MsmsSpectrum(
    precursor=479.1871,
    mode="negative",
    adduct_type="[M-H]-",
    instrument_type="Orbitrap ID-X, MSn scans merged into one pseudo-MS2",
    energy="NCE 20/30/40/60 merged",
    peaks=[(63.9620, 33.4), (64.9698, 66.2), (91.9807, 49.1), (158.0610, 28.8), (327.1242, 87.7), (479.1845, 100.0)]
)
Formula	C24H28N6O3S
Name	Sulfatinib
Smiles	c1(CS(=O)(=O)NCCN(C)C)cccc(Nc2nccc(Oc3ccc4[nH]c(C)cc4c3)n2)c1
